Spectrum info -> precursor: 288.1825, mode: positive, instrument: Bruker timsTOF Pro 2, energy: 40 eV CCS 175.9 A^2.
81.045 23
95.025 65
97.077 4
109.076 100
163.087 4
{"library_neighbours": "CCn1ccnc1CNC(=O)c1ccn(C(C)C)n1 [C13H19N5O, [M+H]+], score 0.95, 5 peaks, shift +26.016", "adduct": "[M+H]+", "neutral_mass": "287.1746", "candidate_formulas": "C7H23ClFN9 (+1.1 ppm), C15H21N5O (+2.1 ppm), C9H23F2N5O3 (-5.8 ppm), C12H25N5OS (-9.6 ppm); 10 CHNOPSFCl formulas within 10 ppm", "formula": "C15H21N5O", "smiles": "CCn1ccnc1CNC(=O)c1ccnn1C1CCCC1"}
